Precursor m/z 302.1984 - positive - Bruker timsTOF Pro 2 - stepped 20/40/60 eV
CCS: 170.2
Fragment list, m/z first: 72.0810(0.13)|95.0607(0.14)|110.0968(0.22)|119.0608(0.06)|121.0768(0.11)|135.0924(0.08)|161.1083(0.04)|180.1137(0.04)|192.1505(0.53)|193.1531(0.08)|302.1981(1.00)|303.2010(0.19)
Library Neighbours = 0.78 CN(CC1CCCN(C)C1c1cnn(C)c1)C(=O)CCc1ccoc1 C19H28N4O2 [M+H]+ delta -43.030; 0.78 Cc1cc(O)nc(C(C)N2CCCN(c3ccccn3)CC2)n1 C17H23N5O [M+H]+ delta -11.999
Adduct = [M+H]+
Formula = C16H23N5O
Smiles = c12nccn1CC(CN(C)C(C)c1nc(C3CC3)no1)CC2
